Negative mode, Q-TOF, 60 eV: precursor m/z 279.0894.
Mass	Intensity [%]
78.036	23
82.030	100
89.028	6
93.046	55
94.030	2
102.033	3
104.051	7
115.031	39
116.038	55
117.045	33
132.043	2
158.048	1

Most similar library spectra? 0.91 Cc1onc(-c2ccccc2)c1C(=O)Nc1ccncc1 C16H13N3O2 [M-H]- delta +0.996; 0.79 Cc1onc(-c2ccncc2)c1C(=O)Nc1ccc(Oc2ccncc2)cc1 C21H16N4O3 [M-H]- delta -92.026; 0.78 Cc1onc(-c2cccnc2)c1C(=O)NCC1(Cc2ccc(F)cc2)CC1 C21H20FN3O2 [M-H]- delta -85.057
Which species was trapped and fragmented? [M-H]-
Based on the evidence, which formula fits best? C15H12N4O2
Ion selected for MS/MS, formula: C15H11N4O2-
Assigned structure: Cc1onc(-c2ccncc2)c1C(=O)Nc1ccncc1
